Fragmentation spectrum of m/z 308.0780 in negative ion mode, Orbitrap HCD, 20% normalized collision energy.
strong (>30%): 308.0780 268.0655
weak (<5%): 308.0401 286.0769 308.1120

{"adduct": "[M-H]-", "formula": "C13H13F2N5S", "precursor_ion": "C13H12F2N5S-", "fragments": "268.0655 C13H10N5S-", "smiles": "c1(Nc2cnn(C)c2C(F)F)ncnc2sc(CC)cc12"}
